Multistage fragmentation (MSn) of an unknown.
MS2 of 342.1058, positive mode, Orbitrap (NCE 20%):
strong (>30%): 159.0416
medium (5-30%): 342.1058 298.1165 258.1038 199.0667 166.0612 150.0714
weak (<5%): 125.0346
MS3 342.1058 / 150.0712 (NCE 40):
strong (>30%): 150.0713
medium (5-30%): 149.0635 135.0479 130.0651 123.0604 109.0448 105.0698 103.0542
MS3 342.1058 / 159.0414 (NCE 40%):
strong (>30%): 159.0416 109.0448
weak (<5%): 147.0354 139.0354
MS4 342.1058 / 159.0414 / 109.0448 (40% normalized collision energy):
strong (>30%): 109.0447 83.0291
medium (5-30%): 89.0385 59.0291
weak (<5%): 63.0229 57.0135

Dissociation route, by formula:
C15H15F3N3O3+, minus C6H6F2N2O3 gives C9H9FN+
C15H15F3N3O3+, minus C7H9N3O3 gives C8H6F3+, minus CF2 gives C7H6F+
1. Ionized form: [M+H]+
2. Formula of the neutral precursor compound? C15H14F3N3O3
3. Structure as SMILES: CN(Cc1ccccc1C(F)(F)F)C(=O)Cn1cc(C(=O)O)cn1
